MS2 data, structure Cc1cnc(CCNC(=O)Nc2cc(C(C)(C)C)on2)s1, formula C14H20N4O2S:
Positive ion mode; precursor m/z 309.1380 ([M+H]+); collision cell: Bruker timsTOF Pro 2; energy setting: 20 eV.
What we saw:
>30%: 143.064 [C6H11N2S+], 167.082 [C8H11N2O2+], 309.138 [C14H21N4O2S+]
5-30%: 114.038 [C5H8NS+], 126.037 [C6H8NS+], 141.103 [C7H13N2O+], 169.043 [C7H9N2OS+]
